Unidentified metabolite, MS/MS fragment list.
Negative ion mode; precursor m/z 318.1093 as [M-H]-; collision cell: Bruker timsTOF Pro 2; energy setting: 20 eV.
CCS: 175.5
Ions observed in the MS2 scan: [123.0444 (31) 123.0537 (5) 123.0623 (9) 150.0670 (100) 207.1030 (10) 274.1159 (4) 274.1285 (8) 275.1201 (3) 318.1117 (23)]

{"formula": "C15H17N3O5", "groups": "carboxylic acid; amide; methoxy; benzene ring; pyrazole", "name": "5-{[2-(3-methoxyphenoxy)propyl]carbamoyl}-1H-pyrazole-3-carboxylic acid", "smiles": "COc1cccc(OC(C)CNC(=O)c2cc(C(=O)O)n[nH]2)c1"}
